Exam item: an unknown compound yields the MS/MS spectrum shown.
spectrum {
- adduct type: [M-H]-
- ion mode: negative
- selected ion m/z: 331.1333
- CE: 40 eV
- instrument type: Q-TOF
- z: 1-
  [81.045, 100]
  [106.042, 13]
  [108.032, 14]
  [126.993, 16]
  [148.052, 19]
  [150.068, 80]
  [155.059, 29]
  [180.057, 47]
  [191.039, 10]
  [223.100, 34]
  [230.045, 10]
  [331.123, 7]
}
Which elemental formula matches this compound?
C17H21ClN4O
2D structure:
Cc1nc(C(=O)N2CCN(c3ccc(Cl)cc3)CC2(C)C)c[nH]1
